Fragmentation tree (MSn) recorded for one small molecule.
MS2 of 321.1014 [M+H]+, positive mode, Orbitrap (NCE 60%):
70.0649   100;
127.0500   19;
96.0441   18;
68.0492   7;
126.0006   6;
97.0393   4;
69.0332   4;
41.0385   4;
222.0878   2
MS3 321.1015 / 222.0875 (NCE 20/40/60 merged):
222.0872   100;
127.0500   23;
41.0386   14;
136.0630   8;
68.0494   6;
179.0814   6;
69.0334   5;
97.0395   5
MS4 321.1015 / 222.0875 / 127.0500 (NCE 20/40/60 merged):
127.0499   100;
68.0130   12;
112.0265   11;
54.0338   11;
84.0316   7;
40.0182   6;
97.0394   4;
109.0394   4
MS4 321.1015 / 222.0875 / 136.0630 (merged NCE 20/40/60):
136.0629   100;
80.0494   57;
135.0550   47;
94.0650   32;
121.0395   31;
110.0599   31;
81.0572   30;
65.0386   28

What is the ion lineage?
C14H17N4O3S+, minus C4H5NS gives C10H12N3O3+, minus C5H5NO gives C5H7N2O2+
C14H17N4O3S+, minus C4H5NS gives C10H12N3O3+, minus C3H4NO2 gives C7H8N2O+
Formula: C14H16N4O3S
Smiles: COc1nccnc1OC1CCN(C(=O)Nc2cccs2)C1
